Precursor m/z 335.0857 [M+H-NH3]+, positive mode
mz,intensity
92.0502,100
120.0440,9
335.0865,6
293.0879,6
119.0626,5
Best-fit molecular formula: C19H17N3O2S
Q: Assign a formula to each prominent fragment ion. 120.0440 C7H6NO+; 92.0502 C6H6N+
Structural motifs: amide, benzene ring, pyridine, thiophene
2D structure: Cc1cccc(C(=O)Nc2sc(C)c(-c3ccccc3)c2C(N)=O)n1
Instrument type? Bruker timsTOF Pro 2
Collision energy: 40 eV
CCS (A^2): 184.4
